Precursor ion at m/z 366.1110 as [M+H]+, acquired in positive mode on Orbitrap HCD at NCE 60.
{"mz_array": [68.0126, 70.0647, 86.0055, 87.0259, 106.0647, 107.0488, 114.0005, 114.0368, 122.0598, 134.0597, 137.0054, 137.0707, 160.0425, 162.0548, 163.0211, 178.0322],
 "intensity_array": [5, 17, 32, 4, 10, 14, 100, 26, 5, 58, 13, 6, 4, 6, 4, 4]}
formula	C16H19N3O5S
smiles	CC1(C)SC2C(NC(=O)C(N)c3ccc(O)cc3)C(=O)N2C1C(=O)O
name	amoxicillin
reported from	Podophyllum peltatum, Arundo donax
